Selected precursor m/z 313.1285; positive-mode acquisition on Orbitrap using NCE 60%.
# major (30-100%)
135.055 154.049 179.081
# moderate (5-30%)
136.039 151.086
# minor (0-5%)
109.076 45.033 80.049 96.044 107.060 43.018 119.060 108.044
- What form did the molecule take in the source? [M+H]+
- Neutral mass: 312.1222
- Which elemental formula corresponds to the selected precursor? C16H17N4O3+
- Composition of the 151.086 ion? C8H11N2O+
- Give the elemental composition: C16H16N4O3
- Moieties: amide; pyridine; furan; pyrazole
- Predicted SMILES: c1(=O)c(C(=O)NCCn2cc(-c3ccco3)cn2)cccn1C
